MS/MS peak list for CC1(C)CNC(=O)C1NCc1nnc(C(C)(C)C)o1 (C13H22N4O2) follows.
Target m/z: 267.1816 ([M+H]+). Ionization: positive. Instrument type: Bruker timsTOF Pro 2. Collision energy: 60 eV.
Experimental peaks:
m/z 84.0813, h 100;
m/z 72.0814, h 7;
m/z 71.0245, h 5;
m/z 98.0604, h 5;
m/z 127.0868, h 4;
m/z 112.0759, h 3;
m/z 97.0523, h 2;
m/z 141.1017, h 2
Ion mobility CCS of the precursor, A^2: 168.4
